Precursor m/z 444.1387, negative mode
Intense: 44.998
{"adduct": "[M+HCOO]-", "candidate_formulas": "C24H21N3OS (-0.1 ppm), C13H26FN5O4S2 (-1.3 ppm), C15H27ClF5NOS (-4.3 ppm), C15H29NO7S2 (+4.9 ppm); 70 CHNOPSFCl formulas within 5 ppm", "formula": "C24H21N3OS", "class": "Benzenoids > Benzene and substituted derivatives > Diphenylmethanes", "smiles": "O=C(NCCc1csc(-c2ccncc2)n1)C(c1ccccc1)c1ccccc1", "instrument": "Orbitrap ID-X", "collision_energy": "NCE 15/20/60 merged"}
